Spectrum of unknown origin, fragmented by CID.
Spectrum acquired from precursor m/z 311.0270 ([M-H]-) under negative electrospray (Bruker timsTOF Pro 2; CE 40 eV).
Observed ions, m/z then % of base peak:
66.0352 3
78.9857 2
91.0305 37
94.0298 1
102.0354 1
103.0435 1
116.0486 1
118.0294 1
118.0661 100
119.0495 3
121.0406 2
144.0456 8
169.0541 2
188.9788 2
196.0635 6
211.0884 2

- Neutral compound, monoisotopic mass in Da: 312.0335
- Which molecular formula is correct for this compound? C13H13ClN2O3S
- Does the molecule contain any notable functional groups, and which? amide, benzene ring, aryl chloride
- Exam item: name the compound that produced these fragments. N-[(3-chloro-4-methanesulfonylphenyl)methyl]-1H-pyrrole-2-carboxamide
- 2D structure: CS(=O)(=O)c1ccc(CNC(=O)c2ccc[nH]2)cc1Cl
